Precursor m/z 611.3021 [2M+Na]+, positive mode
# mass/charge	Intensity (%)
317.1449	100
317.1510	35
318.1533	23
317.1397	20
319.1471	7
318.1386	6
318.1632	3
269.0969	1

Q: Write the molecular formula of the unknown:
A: C15H22N2O4
Q: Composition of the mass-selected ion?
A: C30H44N4NaO8+
Q: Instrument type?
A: Bruker timsTOF Pro 2
Q: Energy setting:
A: 20 eV
Q: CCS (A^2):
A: 238.6
